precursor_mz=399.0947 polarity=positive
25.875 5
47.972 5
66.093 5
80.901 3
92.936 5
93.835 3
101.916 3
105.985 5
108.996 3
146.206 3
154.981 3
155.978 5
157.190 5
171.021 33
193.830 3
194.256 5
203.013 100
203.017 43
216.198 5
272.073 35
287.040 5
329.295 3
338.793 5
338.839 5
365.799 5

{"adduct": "[M+H]+", "formula": "C13H17F3N4O5S", "fragments": "203.013 C6H7N2O4S+", "groups": "amide, sulfonamide, pyrrolidine, pyrimidine, trifluoromethyl", "smiles": "Cn1cc(S(=O)(=O)N2CCCC2C(=O)NCC(F)(F)F)c(=O)n(C)c1=O", "instrument": "Bruker timsTOF Pro 2", "collision_energy": "40 eV", "ccs": "188.3"}
